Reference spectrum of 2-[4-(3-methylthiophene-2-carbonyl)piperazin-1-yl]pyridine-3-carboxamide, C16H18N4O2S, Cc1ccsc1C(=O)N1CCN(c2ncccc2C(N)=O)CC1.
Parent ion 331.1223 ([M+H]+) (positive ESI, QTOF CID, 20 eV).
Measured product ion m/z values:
**+++ above 30% of base peak** 125.006 [C6H5OS+]; 314.096 [C16H16N3O2S+]; 331.123 [C16H19N4O2S+]
**++ 5-30%** 172.088 [C10H10N3+]; 174.067 [C9H8N3O+]; 216.078 [C11H10N3O2+]
**+ below 5%** 168.047 [C8H10NOS+]; 188.082 [C10H10N3O+]; 189.114 [C10H13N4+]; 233.105 [C11H13N4O2+]
